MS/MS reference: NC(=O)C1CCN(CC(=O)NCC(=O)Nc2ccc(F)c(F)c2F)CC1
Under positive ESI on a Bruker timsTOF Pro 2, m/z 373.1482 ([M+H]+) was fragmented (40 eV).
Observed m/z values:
strong [above 30% of base peak]: m/z 141.1032, 124.0764
medium [5-30%]: m/z 96.0814, 98.0607, 112.0764, 181.0980, 356.1213, 153.1031, 328.1280, 84.0811
weak [below 5%]: m/z 95.0735, 152.0716, 163.0873
